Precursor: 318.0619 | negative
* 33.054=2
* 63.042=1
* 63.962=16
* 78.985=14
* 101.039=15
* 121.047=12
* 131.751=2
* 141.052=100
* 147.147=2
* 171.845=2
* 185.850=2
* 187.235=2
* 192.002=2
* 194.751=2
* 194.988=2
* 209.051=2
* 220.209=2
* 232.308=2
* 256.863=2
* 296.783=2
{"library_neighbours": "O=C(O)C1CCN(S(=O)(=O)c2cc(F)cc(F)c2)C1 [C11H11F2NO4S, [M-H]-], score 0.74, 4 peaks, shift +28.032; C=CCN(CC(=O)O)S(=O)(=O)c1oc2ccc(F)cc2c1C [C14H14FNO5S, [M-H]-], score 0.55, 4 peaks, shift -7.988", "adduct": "[M-H]-", "formula": "C13H15F2NO4S", "smiles": "Cc1cc(F)c(CC(=O)NC2CS(=O)(=O)CC2O)cc1F", "name": "2-(2,5-difluoro-4-methylphenyl)-N-[(3S,4S)-4-hydroxy-1,1-dioxo-1lambda6-thiolan-3-yl]acetamide", "instrument": "Bruker timsTOF Pro 2", "collision_energy": "60 eV", "ccs": "180.2"}
